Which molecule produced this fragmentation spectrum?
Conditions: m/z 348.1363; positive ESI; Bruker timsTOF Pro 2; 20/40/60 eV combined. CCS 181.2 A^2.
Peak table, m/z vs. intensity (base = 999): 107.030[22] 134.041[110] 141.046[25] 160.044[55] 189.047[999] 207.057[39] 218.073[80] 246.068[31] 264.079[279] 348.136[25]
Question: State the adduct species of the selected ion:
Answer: [M+H]+
Question: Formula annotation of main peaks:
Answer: 264.079 C12H11FN3O3+; 246.068 C12H9FN3O2+; 218.073 C11H9FN3O+; 189.047 C10H6FN2O+; 160.044 C9H5FN2+
Question: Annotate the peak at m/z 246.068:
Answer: C12H9FN3O2+
Question: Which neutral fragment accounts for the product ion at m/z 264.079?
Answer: C5H8O
Question: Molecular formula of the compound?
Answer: C17H18FN3O4
Question: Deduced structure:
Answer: O=C(O)CN(C(=O)c1ccn(-c2cccc(F)c2)n1)C1CCOCC1
